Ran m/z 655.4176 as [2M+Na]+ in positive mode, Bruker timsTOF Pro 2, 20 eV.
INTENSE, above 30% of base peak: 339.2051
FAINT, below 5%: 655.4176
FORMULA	C19H28N2O2
FRAGMENTS	339.2051 C19H28N2NaO2+
